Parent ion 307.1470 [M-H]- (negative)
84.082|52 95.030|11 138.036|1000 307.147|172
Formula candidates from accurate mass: C16H21FN2O3 (+2.1 ppm), C11H25ClN6S (-2.3 ppm), C24H20 (-7.2 ppm), C11H24N4O4S (+8.0 ppm), C11H19F3N6O (-9.6 ppm); 26 CHNOPSFCl formulas within 10 ppm
Which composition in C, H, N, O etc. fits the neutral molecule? C16H21FN2O3
Which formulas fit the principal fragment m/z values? 138.036 C7H5FNO-, 84.082 C5H10N-
Compound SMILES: CC1CCOCCN1C(=O)CCNC(=O)c1ccc(F)cc1
Which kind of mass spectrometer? Bruker timsTOF Pro 2
CE: 20/40/60 eV combined
Collision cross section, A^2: 171.4
